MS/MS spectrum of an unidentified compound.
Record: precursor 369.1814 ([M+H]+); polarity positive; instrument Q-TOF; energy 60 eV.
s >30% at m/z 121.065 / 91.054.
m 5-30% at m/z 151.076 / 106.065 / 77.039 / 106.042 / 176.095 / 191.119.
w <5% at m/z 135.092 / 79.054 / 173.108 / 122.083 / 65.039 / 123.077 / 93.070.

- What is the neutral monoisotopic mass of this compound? 368.1736
- Which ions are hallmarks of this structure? 121.065 = methoxybenzyl; 91.054 = benzyl/tropylium; 77.039 = phenyl
- Which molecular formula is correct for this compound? C21H24N2O4
- Total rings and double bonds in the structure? 11
- Contained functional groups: amide, lactam, methoxy, benzene ring
- Annotation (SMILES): COc1ccc(CC(=O)Nc2ccc(N3CCCC3=O)c(C)c2)c(OC)c1
